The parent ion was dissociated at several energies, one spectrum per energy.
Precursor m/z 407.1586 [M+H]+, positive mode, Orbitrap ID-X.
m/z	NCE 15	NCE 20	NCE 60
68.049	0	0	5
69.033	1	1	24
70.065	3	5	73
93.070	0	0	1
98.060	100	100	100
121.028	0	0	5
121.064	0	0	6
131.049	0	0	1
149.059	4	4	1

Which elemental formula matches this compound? C21H21F3N2O3
Structural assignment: CCOc1ccccc1C(=O)N(CN1CCCC1=O)c1cccc(C(F)(F)F)c1
